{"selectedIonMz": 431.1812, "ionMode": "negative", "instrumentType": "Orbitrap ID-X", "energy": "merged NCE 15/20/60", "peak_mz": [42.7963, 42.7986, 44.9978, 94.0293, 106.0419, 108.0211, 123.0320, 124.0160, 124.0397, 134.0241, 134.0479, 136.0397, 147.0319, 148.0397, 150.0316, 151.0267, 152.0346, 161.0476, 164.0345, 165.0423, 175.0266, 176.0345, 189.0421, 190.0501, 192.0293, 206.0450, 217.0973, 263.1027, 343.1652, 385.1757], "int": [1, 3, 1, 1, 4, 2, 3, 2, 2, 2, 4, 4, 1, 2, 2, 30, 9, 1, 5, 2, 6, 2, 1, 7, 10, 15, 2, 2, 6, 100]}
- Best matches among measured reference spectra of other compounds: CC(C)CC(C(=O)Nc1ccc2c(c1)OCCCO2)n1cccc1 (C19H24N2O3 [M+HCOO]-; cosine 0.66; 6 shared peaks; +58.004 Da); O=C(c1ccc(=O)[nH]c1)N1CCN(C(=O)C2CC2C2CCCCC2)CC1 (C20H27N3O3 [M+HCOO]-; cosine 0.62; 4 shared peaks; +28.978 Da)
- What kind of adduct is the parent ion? [M+HCOO]-
- Suggest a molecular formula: C21H26N2O5
- Peak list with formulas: 385.1757 C21H25N2O5-, 206.0450 C10H8NO4-, 151.0267 C7H5NO3-
- Structure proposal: COc1ccc(CC(C)(C)NCC(O)c2cc(O)cc3c2OCC(=O)N3)cc1
- What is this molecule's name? Olodaterol
